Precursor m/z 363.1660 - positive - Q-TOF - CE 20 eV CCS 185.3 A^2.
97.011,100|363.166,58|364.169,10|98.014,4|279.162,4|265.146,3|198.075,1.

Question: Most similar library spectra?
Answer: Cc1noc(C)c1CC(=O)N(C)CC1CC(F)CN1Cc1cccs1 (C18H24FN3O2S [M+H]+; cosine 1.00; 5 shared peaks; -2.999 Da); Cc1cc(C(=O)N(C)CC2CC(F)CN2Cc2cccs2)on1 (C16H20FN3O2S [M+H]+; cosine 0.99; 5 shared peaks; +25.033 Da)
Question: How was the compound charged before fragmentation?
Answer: [M+H]+
Question: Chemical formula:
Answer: C18H23FN4OS
Question: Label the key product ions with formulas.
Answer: 279.162 C14H20FN4O+; 97.011 C5H5S+
Question: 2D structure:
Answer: C1(F)CC(CN(C)C(=O)c2cnc(C)nc2C)N(Cc2cccs2)C1
